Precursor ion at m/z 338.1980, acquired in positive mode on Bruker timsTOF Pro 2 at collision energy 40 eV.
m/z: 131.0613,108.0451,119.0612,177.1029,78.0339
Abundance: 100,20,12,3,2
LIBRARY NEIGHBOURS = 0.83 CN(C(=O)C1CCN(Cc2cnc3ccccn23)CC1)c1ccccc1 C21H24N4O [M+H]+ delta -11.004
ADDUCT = [M+H]+
FORMULA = C19H23N5O
SMILES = c1cc(C(=O)NC2CCN(Cc3cnc4ccccn34)CC2)n(C)c1
NAME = N-[1-({imidazo[1,2-a]pyridin-3-yl}methyl)piperidin-4-yl]-1-methyl-1H-pyrrole-2-carboxamide
